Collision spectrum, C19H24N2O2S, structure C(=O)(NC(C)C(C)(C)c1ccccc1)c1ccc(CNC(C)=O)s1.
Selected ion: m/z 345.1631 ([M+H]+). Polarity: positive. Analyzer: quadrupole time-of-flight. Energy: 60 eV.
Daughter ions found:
{"mz": [91.0546, 105.0703, 112.0220, 97.0109, 110.9905, 140.0169, 96.0028, 77.0387, 79.0543, 103.0546, 128.0172, 85.0107, 123.9985, 78.0335, 65.0390, 119.0856],
 "intensity": [100, 60, 37, 34, 25, 20, 13, 11, 10, 9, 9, 7, 6, 4, 2, 2]}
